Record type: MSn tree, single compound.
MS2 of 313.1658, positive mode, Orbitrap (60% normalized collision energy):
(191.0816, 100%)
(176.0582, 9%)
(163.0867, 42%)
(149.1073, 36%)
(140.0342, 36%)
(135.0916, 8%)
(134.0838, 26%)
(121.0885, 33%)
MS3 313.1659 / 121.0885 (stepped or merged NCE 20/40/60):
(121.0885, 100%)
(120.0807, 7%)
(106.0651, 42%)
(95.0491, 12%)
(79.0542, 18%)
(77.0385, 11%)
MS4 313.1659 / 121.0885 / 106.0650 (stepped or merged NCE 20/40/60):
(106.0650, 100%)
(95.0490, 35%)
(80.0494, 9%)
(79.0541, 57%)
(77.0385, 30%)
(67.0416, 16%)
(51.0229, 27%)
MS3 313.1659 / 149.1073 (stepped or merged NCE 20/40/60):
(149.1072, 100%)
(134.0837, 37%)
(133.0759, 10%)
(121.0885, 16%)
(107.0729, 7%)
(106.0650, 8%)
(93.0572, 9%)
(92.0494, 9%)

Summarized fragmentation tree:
C17H21N4O2+, minus C8H8N2O2 gives C9H13N2+
Q: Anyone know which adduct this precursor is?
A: [M+H]+
Q: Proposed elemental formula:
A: C17H20N4O2
Q: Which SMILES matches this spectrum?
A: CCc1cc(N2CCN(c3ccc(C(=O)O)cn3)CC2)ccn1
